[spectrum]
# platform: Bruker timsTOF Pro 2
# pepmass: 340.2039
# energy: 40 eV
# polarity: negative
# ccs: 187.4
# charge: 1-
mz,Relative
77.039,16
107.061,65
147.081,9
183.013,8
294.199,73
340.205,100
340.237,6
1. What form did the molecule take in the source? [M-H]-
2. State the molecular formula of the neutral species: C20H27N3O2
3. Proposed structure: Cc1cc(CN2CCC(C(CC(=O)O)c3ccccc3)CC2)nn1C
